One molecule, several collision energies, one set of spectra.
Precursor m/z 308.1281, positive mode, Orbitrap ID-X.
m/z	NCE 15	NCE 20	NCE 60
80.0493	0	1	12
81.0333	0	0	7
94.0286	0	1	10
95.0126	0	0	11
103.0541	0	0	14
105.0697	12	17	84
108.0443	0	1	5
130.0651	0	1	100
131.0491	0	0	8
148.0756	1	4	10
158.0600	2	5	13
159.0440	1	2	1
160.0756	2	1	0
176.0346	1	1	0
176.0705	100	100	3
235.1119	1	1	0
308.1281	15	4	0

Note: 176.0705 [C10H10NO2+] is the top peak at low CE, replaced by 130.0651 [C9H8N+] once the energy is high.
1. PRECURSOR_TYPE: [M+H-H2O]+
2. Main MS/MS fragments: 176.0705 C10H10NO2+, 158.0600 C10H8NO+, 148.0756 C9H10NO+, 130.0651 C9H8N+, 105.0697 C8H9+, 103.0541 C8H7+, 95.0126 C5H3O2+, 80.0493 C5H6N+
3. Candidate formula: C19H19NO4
4. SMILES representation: Cc1cccc(CC(=O)NCC(O)c2ccc(-c3ccco3)o2)c1
